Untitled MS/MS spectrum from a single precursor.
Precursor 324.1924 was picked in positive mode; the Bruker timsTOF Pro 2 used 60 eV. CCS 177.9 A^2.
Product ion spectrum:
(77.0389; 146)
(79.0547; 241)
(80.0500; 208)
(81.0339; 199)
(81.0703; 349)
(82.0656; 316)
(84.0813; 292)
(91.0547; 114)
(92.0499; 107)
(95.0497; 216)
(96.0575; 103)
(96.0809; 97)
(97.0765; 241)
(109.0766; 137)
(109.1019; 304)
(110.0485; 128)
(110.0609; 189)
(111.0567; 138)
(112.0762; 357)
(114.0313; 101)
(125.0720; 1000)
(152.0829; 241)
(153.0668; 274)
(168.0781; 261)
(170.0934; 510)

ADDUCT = [M+H]+
NEUTRAL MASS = 323.1845
FORMULA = C16H25N3O4
GROUPS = amide; piperidine
SMILES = CC(C)C1OCCCC1C(=O)N1CCC(c2n[nH]c(=O)o2)CC1
